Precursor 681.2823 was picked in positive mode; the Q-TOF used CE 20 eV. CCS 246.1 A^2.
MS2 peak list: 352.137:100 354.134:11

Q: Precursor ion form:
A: [2M+Na]+
Q: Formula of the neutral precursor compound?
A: C16H24FNO3S
Q: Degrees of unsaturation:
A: 5
